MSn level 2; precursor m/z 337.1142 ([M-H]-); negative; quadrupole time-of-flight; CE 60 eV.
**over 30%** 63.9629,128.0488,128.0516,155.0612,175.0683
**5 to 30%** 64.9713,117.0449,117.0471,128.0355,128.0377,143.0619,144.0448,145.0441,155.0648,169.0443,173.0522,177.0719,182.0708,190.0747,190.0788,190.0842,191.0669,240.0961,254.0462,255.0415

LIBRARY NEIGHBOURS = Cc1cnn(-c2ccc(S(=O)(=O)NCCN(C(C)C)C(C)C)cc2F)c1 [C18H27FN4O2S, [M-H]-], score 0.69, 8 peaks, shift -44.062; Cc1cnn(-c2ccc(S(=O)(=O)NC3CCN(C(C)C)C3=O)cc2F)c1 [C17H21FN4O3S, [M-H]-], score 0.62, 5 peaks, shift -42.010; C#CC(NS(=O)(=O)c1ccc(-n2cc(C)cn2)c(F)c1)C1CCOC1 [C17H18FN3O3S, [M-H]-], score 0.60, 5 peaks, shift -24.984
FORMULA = C15H19FN4O2S
FRAGMENTS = 175.0683 C10H8FN2-, 155.0612 C10H7N2-, 63.9629 O2S-
SMILES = Cc1cnn(-c2ccc(S(=O)(=O)NC3CCCNC3)cc2F)c1
